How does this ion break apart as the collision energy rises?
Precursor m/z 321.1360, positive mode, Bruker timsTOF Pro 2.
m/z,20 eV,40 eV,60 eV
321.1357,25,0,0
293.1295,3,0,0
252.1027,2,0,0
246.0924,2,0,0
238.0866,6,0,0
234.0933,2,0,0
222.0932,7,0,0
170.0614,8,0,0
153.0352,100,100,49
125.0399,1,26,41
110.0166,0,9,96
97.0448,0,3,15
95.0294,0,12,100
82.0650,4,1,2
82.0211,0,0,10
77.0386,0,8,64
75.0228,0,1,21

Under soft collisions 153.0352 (C8H6FO2+) leads; under hard collisions 95.0294 (C6H4F+) leads.
ADDUCT: [M+H]+
FRAGMENTS: 153.0352 C8H6FO2+, 125.0399 C7H6FO+, 97.0448 C6H6F+, 95.0294 C6H4F+, 77.0386 C6H5+, 75.0228 C6H3+
FORMULA: C15H17FN4O3
SMILES: COc1cccc(C(=O)N2CCC(O)(Cn3ccnn3)C2)c1F
